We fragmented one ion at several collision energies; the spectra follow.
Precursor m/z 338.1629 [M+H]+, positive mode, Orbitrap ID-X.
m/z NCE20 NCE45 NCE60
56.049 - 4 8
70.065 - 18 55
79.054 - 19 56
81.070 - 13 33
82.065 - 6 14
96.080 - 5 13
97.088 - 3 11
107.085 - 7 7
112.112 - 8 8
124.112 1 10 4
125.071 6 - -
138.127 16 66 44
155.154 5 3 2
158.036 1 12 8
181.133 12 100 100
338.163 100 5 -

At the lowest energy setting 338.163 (C17H25ClN3O2+) is the base peak; at the highest, 181.133 (C10H17N2O+) is.
1. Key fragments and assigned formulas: 181.133 C10H17N2O+; 158.036 C7H9ClNO+; 138.127 C9H16N+; 124.112 C8H14N+; 97.088 C6H11N+; 96.080 C6H10N+; 82.065 C5H8N+; 81.070 C6H9+
2. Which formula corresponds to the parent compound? C17H24ClN3O2
3. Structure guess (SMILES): COc1ccc(Cl)cc1NC(=O)NC1CC2CCCC(C1)N2C
